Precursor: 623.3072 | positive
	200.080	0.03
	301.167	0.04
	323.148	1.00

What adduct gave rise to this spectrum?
[2M+Na]+
Molecular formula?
C16H20N4O2
Peak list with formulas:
323.148 C16H20N4NaO2+; 200.080 C9H11N3NaO+
double_bond_equivalents:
9
What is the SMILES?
C=CCN1CCC(n2nc(CC)c(CC)c(C#N)c2=O)C1=O
Which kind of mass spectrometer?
Bruker timsTOF Pro 2
Energy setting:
40 eV
CCS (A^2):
243.2
